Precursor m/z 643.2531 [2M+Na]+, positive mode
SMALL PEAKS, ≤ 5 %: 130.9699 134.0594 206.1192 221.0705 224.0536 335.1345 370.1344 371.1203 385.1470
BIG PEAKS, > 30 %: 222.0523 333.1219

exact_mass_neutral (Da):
310.1317
Formula:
C18H18N2O3
Total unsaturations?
11
Report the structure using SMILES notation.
O=C(NC1CCCC1C(=O)O)c1cccc(-c2ccccc2)n1
Name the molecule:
(1R,2S)-2-(6-phenylpyridine-2-amido)cyclopentane-1-carboxylic acid
Instrument:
Bruker timsTOF Pro 2
CE:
60 eV
Collision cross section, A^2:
251.4
